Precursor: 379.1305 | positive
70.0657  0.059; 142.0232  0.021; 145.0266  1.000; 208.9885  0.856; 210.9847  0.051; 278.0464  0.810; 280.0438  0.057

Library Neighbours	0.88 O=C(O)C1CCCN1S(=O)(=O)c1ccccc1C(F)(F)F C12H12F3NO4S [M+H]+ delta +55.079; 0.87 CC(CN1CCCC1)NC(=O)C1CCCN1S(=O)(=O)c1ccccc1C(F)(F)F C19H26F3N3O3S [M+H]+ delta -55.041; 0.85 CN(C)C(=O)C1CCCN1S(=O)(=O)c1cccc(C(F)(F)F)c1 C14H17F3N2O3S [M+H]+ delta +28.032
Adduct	[M+H]+
Candidate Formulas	C16H21F3N2O3S (+1.9 ppm), C10H23FN4O8S (+3.1 ppm), C12H20FN6O5P (+4.1 ppm), C12H24ClFN2O8 (+7.1 ppm); 136 CHNOPSFCl formulas within 10 ppm
Formula	C16H21F3N2O3S
Fragments	278.0464 C11H11F3NO2S+; 208.9885 C7H4F3O2S+; 145.0266 C7H4F3+
Rdbe	6
Smiles	CCC(C)NC(=O)C1CCCN1S(=O)(=O)c1ccccc1C(F)(F)F
Instrument	Bruker timsTOF Pro 2
Collision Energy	40 eV
Ccs	175.8
